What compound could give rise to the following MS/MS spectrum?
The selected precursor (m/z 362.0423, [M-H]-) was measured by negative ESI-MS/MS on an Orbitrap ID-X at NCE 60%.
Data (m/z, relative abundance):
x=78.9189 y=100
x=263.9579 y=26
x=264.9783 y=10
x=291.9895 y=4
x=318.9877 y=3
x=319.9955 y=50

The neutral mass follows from [M-H]- as 362.0423 + 1.0073 = 363.0496 Da.
The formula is C15H15BrFN5 (+0.2 ppm, RDBE 10).
Key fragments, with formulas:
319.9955 C12H8BrFN5-, loss of propene (C3H6)
318.9877 C12H7BrFN5-, loss of C3H7
78.9189 Br-, loss of C15H14FN5; bromide
Suggested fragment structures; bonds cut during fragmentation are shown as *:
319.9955 *n1nc(C)nc1-c1cnc(-c2ccc(Br)cc2F)[nH]1
318.9877 *n1nc(C)nc1-c1cnc(-c2ccc(Br)cc2F)[nH]1
Correct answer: n1c(C)nc(-c2cnc(-c3ccc(Br)cc3F)[nH]2)n1C(C)C with formula C15H15BrFN5
